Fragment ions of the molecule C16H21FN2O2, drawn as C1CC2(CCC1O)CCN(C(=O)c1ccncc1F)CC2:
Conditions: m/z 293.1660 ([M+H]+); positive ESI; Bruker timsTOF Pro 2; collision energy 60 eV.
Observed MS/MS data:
faint, up to 5%: [161.0707 [C9H9N2O+], 147.0561, 133.0752 [C8H9N2+], 107.0857 [C8H11+], 81.0703 [C6H9+], 76.0181 [C5H2N+], 71.0298]
moderate, 5 to 30%: [124.0195 [C6H3FNO+], 105.0700 [C8H9+], 96.0247 [C5H3FN+], 93.0704 [C7H9+], 91.0544 [C7H7+], 79.0545 [C6H7+], 78.0339 [C5H4N+], 77.0389 [C6H5+]]
intense, over 30%: [98.0404 [C5H5FN+]]
Collision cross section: 178.3
